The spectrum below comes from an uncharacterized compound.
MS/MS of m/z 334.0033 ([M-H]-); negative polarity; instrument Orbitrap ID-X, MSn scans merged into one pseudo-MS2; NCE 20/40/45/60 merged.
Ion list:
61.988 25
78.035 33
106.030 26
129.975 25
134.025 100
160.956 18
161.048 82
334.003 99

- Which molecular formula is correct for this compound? C16H11Cl2NO3
- What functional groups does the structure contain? imide; benzene ring; aryl chloride
- Proposed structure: O=C1CCC(=O)N1c1ccc(Oc2ccc(Cl)cc2Cl)cc1
- What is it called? 1-[4-(2,4-dichlorophenoxy)phenyl]pyrrolidine-2,5-dione
